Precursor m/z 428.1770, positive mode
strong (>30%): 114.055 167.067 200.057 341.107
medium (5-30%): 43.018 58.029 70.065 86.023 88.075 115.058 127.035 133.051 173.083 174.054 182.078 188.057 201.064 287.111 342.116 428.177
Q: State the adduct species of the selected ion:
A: [M]+
Q: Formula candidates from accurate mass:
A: C22H26FN4O2P (-0.4 ppm), C21H22F2N6O2 (+0.7 ppm), C15H29F5N2O4S (+1.7 ppm), C15H24N8O7 (+1.8 ppm); 84 CHNOPSFCl formulas within 5 ppm
Q: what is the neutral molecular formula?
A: C21H22F2N6O2
Q: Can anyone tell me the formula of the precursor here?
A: C21H22F2N6O2+
Q: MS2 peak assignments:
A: 287.111 C15H13F2N4+; 201.064 C9H7N5O+; 200.057 C9H6N5O+; 167.067 C10H9F2+; 133.051 C6H5N4+; 114.055 C5H8NO2+; 86.023 C3H4NO2+; 70.065 C4H8N+
Q: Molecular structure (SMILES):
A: c12nc(N3CCCC3c3cc(F)ccc3F)ccn1ncc2NC(=O)N1CCC(O)C1
Q: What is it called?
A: Larotrectinib
Q: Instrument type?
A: Orbitrap ID-X
Q: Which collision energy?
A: merged NCE 20/30/60
